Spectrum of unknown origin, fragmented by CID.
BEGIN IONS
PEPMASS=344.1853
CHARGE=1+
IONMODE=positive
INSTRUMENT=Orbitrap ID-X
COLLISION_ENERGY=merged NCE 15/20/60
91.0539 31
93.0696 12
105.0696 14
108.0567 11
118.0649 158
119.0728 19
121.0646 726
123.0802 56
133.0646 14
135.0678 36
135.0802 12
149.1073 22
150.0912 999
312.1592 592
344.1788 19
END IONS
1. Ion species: [M+H]+
2. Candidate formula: C20H25NO4
3. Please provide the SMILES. COc1ccc(CCC(=O)NCC(OC)c2cccc(OC)c2)cc1
